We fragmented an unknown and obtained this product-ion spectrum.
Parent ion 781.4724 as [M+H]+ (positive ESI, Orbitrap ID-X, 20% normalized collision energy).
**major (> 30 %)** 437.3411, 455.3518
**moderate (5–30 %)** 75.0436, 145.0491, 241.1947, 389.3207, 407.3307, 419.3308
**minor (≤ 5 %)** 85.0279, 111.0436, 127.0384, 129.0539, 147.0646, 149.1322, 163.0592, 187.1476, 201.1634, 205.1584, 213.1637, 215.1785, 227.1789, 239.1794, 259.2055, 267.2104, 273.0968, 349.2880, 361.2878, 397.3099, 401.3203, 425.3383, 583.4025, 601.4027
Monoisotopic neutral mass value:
780.4660
Write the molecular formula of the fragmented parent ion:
C42H69O13+
Major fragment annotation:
455.3518 C30H47O3+, 437.3411 C30H45O2+, 419.3308 C30H43O+, 407.3307 C29H43O+, 75.0436 C3H7O2+
The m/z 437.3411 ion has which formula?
C30H45O2+
Q: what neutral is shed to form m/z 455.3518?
C12H22O10
Assigned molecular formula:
C42H68O13
Compute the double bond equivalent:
9
What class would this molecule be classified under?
Lipids and lipid-like molecules / Prenol lipids
NP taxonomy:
Terpenoids / Triterpenoids
Predicted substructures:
alcohol, glycoside
Proposed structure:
C1(O)CC2(C)C(=C3CC(C)(C)CCC31CO)C=CC1C3(C)CCC(OC4OC(C)C(O)C(OC5OC(CO)C(O)C(O)C5O)C4O)C(C)(CO)C3CCC12C
Q: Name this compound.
saikosaponin B
